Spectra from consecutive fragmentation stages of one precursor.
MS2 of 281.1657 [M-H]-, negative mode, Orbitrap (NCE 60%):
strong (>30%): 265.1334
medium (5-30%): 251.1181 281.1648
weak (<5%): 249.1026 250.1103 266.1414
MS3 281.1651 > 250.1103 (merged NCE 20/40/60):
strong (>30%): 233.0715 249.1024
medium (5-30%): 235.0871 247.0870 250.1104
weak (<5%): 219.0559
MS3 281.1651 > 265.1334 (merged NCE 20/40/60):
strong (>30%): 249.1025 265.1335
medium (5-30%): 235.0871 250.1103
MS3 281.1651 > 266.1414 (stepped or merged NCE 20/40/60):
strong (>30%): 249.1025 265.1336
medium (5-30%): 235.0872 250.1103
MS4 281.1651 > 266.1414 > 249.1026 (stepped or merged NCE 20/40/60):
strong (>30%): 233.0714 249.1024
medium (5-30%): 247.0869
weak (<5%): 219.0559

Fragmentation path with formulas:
C18H21N2O- -(C2H7)-> C16H14N2O-
C18H21N2O- -(CH4)-> C17H17N2O-
C18H21N2O- -(CH3)-> C17H18N2O- -(CH5)-> C16H13N2O-
1. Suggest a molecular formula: C18H22N2O
2. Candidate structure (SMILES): CC(C)(C)c1cc(C=C(C#N)C#N)cc(C(C)(C)C)c1O
3. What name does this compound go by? Malonoben
